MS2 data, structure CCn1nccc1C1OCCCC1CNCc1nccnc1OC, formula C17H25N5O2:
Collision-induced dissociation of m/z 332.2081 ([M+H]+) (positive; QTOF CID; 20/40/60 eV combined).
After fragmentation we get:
332.2086,17 <C17H26N5O2+>; 181.1340,100 <C10H17N2O+>; 152.0822,77 <C7H10N3O+>; 135.0920,5 <C8H11N2+>; 123.0557,71 <C6H7N2O+>; 121.0765,2 <C7H9N2+>; 109.0766,4 <C6H9N2+>; 107.0617,2 <C6H7N2+>; 95.0611,10 <C5H7N2+>; 93.0452,52 <C5H5N2+>; 81.0452,3 <C4H5N2+>; 66.0346,2 <C4H4N+>
